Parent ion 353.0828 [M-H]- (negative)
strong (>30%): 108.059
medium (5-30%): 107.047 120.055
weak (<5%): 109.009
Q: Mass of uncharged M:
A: 354.0895
Q: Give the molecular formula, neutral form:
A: C15H16ClFN4O3
Q: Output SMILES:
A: COc1cc(Cl)c(F)c(C(=O)NCC2CCOC2c2ncn[nH]2)c1
Q: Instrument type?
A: Bruker timsTOF Pro 2
Q: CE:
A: 60 eV
Q: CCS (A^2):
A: 175.2
